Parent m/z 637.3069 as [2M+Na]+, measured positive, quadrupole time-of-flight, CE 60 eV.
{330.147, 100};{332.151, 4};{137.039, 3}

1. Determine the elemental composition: C17H22FNO3
2. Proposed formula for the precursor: C34H44F2N2NaO6+
3. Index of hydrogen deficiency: 7
4. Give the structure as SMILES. Cc1cc(C(=O)N2CCCC(C(C)(C)C(=O)O)C2)ccc1F
5. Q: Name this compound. 2-[1-(4-fluoro-3-methylbenzoyl)piperidin-3-yl]-2-methylpropanoic acid
